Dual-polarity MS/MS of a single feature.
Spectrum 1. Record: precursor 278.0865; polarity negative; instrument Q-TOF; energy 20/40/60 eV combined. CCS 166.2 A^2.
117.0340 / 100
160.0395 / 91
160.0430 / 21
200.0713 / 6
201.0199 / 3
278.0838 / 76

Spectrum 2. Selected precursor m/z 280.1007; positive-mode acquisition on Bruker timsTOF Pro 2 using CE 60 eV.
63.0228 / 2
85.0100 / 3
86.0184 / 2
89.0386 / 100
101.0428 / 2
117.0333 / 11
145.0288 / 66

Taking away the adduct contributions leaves 279.0938 from 278.0865 as [M-H]-; 279.0934 from 280.1007 as [M+H]+.
Q: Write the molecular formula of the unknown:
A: C14H17NO3S
Q: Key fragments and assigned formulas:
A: from the [M-H]- precursor, 200.0713 C12H10NO2-, 160.0430 C6H10NO2S-, 160.0395 C9H6NO2-, 117.0340 C8H5O-
Q: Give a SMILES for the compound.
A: CSCC(CCO)NC(=O)c1coc2ccccc12
